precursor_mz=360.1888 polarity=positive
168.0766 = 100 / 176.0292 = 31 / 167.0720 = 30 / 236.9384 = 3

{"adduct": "[M+Na]+", "neutral_mass": "337.2002", "candidate_formulas": "C17H27N3O4 (-1.7 ppm), C20H26F3N (-6.4 ppm), C20H29ClFN (+6.9 ppm), C16H32ClNO4 (-7.1 ppm); 24 CHNOPSFCl formulas within 10 ppm", "formula": "C17H27N3O4", "smiles": "CC1Cc2c(C(=O)NC3(CCO)CCOCC3)nn(C)c2C(C)O1", "instrument": "Bruker timsTOF Pro 2", "collision_energy": "60 eV", "ccs": "190.9"}
